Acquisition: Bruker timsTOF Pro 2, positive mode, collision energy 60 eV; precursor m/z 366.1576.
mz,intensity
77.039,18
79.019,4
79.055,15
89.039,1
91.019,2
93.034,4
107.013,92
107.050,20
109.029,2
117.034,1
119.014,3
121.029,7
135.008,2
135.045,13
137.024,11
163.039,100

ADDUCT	[M+H]+
NEUTRAL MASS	365.1488
PRECURSOR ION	C19H20N5O3+
FRAGMENTS	163.039 C9H7O3+; 107.050 C7H7O+; 107.013 C6H3O2+
DIAGNOSTIC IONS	77.039 = phenyl
FORMULA	C19H19N5O3
SMILES	CC(C)n1nnnc1-c1ccccc1NC(=O)c1cccc2c1OCCO2
